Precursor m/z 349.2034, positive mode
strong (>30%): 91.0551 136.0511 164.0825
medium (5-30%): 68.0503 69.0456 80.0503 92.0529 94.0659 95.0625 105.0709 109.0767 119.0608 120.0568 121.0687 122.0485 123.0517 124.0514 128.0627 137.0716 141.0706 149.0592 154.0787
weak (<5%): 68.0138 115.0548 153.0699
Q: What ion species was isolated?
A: [M+H]+
Q: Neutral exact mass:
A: 348.1950
Q: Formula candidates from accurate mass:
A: C15H29ClF4N2 (+1.7 ppm), C21H24N4O (+3.2 ppm), C15H26F2N4O3 (-3.4 ppm); 33 CHNOPSFCl formulas within 10 ppm
Q: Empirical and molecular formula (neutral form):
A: C21H24N4O
Q: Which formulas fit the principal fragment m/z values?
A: 164.0825 C8H10N3O+; 149.0592 C7H7N3O+; 141.0706 C11H9+; 136.0511 C6H6N3O+; 128.0627 C10H8+; 120.0568 C6H6N3+; 109.0767 C6H9N2+; 91.0551 C7H7+
Q: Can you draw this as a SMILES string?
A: Cn1cc(NC(=O)N2C3C=C(c4ccccc4)CC2CC3)c(C2CC2)n1
Q: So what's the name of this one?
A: N-(3-cyclopropyl-1-methyl-1H-pyrazol-4-yl)-3-phenyl-8-azabicyclo[3.2.1]oct-2-ene-8-carboxamide
Q: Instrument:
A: Bruker timsTOF Pro 2
Q: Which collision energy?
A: 60 eV
Q: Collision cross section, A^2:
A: 195.4
